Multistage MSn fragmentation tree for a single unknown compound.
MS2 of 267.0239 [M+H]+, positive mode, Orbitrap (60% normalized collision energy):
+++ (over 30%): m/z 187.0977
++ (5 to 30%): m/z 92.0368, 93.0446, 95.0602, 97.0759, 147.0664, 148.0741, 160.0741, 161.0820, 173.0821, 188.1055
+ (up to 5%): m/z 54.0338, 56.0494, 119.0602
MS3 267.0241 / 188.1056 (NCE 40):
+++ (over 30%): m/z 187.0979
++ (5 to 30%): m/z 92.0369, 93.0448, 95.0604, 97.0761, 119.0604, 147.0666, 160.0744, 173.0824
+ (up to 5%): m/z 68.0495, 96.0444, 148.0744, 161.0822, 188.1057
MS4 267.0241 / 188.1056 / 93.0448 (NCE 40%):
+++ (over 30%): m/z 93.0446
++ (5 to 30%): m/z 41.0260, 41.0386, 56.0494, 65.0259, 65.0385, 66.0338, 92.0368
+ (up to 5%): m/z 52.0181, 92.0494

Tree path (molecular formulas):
C10H12BrN4+, minus Br gives C10H12N4+, minus C5H7N2 gives C5H5N2+
1. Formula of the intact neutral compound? C10H11BrN4
2. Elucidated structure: Brc1c[nH]c(-c2nnc3n2CCCC3)c1
